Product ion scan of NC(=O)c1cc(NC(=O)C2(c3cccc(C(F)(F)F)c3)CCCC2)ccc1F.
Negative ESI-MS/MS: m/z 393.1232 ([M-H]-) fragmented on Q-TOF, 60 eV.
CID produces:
151.056 5.4 | 153.069 5.7 | 153.072 12.3 | 171.056 2.3 | 171.059 4.8 | 171.062 9.5 | 173.077 11.7 | 185.057 33.2 | 191.067 5.1 | 193.083 17.6 | 211.074 100.0 | 213.090 18.1
